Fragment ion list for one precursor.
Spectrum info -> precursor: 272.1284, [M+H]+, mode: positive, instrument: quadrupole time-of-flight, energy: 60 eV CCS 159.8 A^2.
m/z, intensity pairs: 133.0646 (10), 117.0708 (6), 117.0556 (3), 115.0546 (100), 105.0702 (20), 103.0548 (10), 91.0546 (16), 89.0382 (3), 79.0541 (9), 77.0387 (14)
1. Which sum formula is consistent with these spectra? C16H17NO3
2. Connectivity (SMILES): O=C(NC1CC(C(=O)O)c2ccccc21)C1CC=CC1
